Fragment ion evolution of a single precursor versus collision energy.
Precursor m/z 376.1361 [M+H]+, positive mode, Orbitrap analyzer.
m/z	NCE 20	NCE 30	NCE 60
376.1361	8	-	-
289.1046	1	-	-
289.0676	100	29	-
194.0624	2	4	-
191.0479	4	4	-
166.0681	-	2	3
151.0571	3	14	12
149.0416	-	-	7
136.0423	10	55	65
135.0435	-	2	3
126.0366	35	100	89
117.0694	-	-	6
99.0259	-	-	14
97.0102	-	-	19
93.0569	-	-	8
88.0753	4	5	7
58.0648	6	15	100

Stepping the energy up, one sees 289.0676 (C11H17N2O3S2+) lose its lead to 58.0648 (C3H8N+).
{"fragments": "289.0676 C11H17N2O3S2+, 151.0571 C9H11S+, 136.0423 C4H10NO2S+, 126.0366 C6H8NS+, 99.0259 C5H7S+, 97.0102 C5H5S+, 58.0648 C3H8N+", "formula": "C15H25N3O4S2", "smiles": "CC(C)(NS(C)(=O)=O)C(=O)NCC(c1cccs1)N1CCOCC1"}
